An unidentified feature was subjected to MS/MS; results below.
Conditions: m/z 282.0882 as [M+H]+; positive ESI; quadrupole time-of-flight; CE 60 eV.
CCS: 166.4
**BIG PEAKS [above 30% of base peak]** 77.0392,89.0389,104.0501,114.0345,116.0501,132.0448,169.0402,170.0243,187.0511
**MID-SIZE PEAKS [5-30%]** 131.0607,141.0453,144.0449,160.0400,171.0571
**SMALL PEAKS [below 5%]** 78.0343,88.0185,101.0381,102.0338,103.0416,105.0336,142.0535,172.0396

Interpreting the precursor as [M+H]+ gives M = 282.0882 - 1.0073, i.e. 281.0809 Da.
33 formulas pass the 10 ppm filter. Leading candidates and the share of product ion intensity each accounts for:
C15H11N3O3 +3.1 ppm, 98%
C9H12N7O2P +6.8 ppm, 98%
C8H8FN9O2 +8.6 ppm, 100%
Tie-break: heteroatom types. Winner C15H11N3O3 (+3.1 ppm, RDBE 12); runner-up C8H8FN9O2 needs more element kinds.
My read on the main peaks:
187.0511 C10H7N2O2+, loss of C5H5NO
170.0243 C10H4NO2+, loss of C5H8N2O
169.0402 C10H5N2O+, loss of C5H7NO2
141.0453 C9H5N2+, loss of C6H7NO3
77.0392 C6H5+, loss of C9H7N3O3; phenyl
Possible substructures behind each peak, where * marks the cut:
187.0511 *n1cnc2c(oc3ccccc32)c1=O
Assigned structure c12ncn(CC(=O)NCC#C)c(=O)c1oc1ccccc12; molecular formula C15H11N3O3.
